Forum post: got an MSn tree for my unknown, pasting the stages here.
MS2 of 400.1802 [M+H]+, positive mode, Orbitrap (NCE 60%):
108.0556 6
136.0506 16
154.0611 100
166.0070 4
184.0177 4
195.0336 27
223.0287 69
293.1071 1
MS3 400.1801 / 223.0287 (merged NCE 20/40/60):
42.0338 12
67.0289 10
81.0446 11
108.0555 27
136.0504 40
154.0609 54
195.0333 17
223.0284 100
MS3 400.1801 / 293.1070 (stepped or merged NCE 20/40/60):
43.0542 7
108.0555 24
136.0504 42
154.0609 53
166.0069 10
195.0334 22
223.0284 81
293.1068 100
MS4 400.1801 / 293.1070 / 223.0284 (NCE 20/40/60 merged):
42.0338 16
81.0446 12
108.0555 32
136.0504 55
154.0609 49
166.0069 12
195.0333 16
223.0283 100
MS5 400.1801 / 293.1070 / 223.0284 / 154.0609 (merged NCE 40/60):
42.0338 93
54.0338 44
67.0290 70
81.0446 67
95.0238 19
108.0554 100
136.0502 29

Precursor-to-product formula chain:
C20H26N5O2S+, minus C12H19N gives C8H7N4O2S+
C20H26N5O2S+, minus C7H9N gives C13H17N4O2S+, minus C5H10 gives C8H7N4O2S+
Question: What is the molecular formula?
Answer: C20H25N5O2S
Question: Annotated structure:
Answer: n1(C)cc2nc(SCC(=O)N(C)c3ccccc3)n(CCC(C)C)c(=O)c2n1
